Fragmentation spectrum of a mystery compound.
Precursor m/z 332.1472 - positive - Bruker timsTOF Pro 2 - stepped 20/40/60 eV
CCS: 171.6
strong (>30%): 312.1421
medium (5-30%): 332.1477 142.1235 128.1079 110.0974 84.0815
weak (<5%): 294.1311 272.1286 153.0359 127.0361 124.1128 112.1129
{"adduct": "[M+H]+", "neutral_mass": "331.1395", "precursor_ion": "C16H21F3NO3+", "fragments": "312.1421 C16H20F2NO3+; 142.1235 C8H16NO+; 128.1079 C7H14NO+; 110.0974 C7H12N+; 84.0815 C5H10N+", "neutral_losses": "FH (hydrogen fluoride) to 312.1421", "diagnostic_ions": "84.0815 = tetrahydropyridinium (piperidine type)", "formula": "C16H20F3NO3", "rdbe": "6", "groups": "amide, alcohol, benzene ring, piperidine, trifluoromethyl", "name": "1-(4-hydroxy-3,3-dimethylpiperidin-1-yl)-2-[2-(trifluoromethyl)phenoxy]ethan-1-one", "smiles": "CC1(C)CN(C(=O)COc2ccccc2C(F)(F)F)CCC1O"}
